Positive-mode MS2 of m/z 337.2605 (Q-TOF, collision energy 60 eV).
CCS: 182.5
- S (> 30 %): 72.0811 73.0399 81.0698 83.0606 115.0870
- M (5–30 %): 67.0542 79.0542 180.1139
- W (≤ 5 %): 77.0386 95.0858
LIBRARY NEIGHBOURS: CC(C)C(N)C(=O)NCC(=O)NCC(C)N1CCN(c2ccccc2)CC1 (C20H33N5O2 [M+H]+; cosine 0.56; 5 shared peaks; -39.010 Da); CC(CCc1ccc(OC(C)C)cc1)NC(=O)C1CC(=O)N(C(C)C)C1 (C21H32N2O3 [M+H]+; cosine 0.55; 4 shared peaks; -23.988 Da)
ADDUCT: [M+H]+
FORMULA: C18H32N4O2
FRAGMENTS: 115.0870 C5H11N2O+, 83.0606 C4H7N2+, 72.0811 C4H10N+
SMILES: Cc1nccn1CC(C)CNC(=O)NC(C)(CO)C1CCCCC1
